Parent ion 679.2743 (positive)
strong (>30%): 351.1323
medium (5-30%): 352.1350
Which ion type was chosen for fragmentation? [2M+Na]+. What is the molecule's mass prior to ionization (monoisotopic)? 328.1423. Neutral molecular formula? C18H20N2O4. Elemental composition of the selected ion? C36H40N4NaO8+. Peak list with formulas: 351.1323 C18H20N2NaO4+. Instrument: Bruker timsTOF Pro 2. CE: 20 eV. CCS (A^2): 244.3.
